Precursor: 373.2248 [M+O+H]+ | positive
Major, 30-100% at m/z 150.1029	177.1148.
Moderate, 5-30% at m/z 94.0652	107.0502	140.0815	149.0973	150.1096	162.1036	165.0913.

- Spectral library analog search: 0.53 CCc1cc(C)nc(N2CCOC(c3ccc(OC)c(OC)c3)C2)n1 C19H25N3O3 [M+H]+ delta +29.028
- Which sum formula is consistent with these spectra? C20H28N4O2
- Note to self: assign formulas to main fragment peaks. 177.1148 C9H13N4+; 150.1029 C8H12N3+; 149.0973 C10H13O+
- Connectivity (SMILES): CCc1nc(C2CCN(C(=O)COc3ccc(C(C)C)cc3)CC2)n[nH]1
- Instrument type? Bruker timsTOF Pro 2
- Collision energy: 40 eV
- Collision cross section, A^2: 204.1
